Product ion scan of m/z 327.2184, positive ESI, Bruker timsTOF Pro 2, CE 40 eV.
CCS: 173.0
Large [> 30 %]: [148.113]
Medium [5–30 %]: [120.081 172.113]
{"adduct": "[M+H]+", "formula": "C19H26N4O", "name": "2-[ethyl(methyl)amino]-2-phenyl-1-{2-[(1H-pyrazol-1-yl)methyl]pyrrolidin-1-yl}ethan-1-one", "smiles": "CCN(C)C(C(=O)N1CCCC1Cn1cccn1)c1ccccc1"}
